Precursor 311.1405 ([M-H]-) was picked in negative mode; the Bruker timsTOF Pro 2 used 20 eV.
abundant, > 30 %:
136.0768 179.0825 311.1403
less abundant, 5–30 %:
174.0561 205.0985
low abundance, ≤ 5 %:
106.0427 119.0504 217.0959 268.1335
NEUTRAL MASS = 312.1474
FORMULA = C18H20N2O3
FRAGMENTS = 205.0985 C11H13N2O2-; 179.0825 C9H11N2O2-; 174.0561 C10H8NO2-; 136.0768 C8H10NO-
GROUPS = phenol; urea; benzene ring
NAME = 3-[(2,3-dihydro-1-benzofuran-2-yl)methyl]-1-[(3-hydroxyphenyl)methyl]-1-methylurea
SMILES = CN(Cc1cccc(O)c1)C(=O)NCC1Cc2ccccc2O1
